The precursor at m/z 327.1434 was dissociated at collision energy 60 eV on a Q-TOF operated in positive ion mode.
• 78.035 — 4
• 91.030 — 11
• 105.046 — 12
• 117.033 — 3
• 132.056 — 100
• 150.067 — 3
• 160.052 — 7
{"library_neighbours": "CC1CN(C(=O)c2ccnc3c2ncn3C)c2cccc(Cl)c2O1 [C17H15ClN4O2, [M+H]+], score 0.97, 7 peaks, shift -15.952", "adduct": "[M+H]+", "neutral_mass": "326.1354", "formula": "C15H17F3N4O", "precursor_ion": "C15H18F3N4O+", "fragments": "160.052 C8H6N3O+", "smiles": "C1C(CC(F)(F)F)CCCN1C(=O)c1ccnc2c1ncn2C"}
